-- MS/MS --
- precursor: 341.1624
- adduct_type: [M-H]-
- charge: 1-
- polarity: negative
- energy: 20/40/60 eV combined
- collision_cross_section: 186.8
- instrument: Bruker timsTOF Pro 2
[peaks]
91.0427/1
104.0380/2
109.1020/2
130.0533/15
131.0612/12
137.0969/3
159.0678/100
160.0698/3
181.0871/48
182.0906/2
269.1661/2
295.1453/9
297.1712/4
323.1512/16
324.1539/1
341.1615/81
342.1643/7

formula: C18H22N4O3
smiles: O=C(CC1(C(=O)O)CCCCCC1)Nc1cccc(-n2ccnn2)c1
name: 1-({[3-(1H-1,2,3-triazol-1-yl)phenyl]carbamoyl}methyl)cycloheptane-1-carboxylic acid
